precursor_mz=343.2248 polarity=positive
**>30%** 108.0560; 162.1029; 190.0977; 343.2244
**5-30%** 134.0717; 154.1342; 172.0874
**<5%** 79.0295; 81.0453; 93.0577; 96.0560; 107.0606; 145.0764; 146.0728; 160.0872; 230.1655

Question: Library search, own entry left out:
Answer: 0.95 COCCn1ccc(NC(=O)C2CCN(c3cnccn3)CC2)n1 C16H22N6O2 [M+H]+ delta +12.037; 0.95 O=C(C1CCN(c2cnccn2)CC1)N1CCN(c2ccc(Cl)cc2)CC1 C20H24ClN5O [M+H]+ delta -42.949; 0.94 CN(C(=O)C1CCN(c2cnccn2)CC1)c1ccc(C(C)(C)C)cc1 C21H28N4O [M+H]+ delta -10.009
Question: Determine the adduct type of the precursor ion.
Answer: [M+H]+
Question: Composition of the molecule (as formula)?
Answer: C18H26N6O
Question: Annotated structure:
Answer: CC(C)(C)Cc1cc(NC(=O)C2CCN(c3cnccn3)CC2)[nH]n1
Question: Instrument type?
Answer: Bruker timsTOF Pro 2
Question: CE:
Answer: 20/40/60 eV combined
Question: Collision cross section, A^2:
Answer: 190.8
